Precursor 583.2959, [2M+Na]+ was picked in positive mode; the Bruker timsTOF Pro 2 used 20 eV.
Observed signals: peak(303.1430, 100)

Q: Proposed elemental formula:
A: C13H20N4O3
Q: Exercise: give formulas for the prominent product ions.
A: 303.1430 C13H20N4NaO3+
Q: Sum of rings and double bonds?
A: 6
